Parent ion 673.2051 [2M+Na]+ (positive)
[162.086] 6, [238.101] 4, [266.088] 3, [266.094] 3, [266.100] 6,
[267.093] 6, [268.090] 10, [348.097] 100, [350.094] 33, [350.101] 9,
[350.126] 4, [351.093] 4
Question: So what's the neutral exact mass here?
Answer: 325.1081
Question: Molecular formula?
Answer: C16H20ClNO4
Question: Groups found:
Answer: ester, amide, methoxy, benzene ring, aryl chloride
Question: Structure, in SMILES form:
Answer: COC(=O)C1(NC(=O)COc2ccc(Cl)cc2)CCCCC1
Question: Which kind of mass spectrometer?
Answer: Bruker timsTOF Pro 2
Question: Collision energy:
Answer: 60 eV
Question: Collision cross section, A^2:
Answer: 266.3
